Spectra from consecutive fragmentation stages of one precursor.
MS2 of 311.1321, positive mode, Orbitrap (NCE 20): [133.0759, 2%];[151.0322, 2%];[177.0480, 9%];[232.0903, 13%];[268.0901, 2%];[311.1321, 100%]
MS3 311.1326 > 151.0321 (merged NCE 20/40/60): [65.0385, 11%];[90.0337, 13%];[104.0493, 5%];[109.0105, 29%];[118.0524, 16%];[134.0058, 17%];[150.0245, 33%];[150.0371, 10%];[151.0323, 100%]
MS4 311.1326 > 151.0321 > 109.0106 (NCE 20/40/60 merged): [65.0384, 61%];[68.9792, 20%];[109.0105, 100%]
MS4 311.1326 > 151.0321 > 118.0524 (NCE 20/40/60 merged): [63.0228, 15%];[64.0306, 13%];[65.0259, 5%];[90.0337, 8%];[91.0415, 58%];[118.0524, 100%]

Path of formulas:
C17H19N4S+ -(C10H12N2)-> C7H7N2S+ -(CH2N2)-> C6H5S+
C17H19N4S+ -(C10H12N2)-> C7H7N2S+ -(HS)-> C7H6N2+
State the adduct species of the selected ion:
[M+H]+
Which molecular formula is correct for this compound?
C17H18N4S
Identify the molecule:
3-{4-[(pyridin-4-yl)methyl]piperazin-1-yl}-1,2-benzothiazole
Write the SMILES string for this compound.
c1ccc2c(N3CCN(Cc4ccncc4)CC3)nsc2c1
